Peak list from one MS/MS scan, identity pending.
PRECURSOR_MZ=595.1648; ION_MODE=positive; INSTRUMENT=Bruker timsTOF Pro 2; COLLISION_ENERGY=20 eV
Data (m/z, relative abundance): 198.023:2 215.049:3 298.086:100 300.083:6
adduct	[2M+H]+
neutral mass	297.0783
precursor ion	C24H31N6O8S2+
fragments	215.049 C8H11N2O3S+
formula	C12H15N3O4S
rdbe	7
groups	amide; lactam; aniline nitrogen; sulfonamide; benzene ring
smiles	CS(=O)(=O)Nc1ccccc1C(=O)NC1CNC(=O)C1
name	2-methanesulfonamido-N-(5-oxopyrrolidin-3-yl)benzamide
